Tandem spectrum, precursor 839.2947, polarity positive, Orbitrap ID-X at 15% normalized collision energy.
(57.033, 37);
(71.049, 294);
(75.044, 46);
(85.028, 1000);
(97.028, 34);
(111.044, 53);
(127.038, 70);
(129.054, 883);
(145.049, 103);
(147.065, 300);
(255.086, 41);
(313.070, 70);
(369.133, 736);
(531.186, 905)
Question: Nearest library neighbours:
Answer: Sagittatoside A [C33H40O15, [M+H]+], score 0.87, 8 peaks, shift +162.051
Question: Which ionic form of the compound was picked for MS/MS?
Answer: [M+H]+
Question: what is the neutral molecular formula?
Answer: C39H50O20
Question: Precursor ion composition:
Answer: C39H51O20+
Question: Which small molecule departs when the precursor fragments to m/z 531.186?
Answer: C12H20O9
Question: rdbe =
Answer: 15
Question: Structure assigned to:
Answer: Epimedin A
Question: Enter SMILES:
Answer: O=c1c(OC2OC(C)C(O)C(O)C2OC2OC(CO)C(O)C(O)C2O)c(-c2ccc(OC)cc2)oc2c(CC=C(C)C)c(OC3OC(CO)C(O)C(O)C3O)cc(O)c12
Question: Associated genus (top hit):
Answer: Epimedium
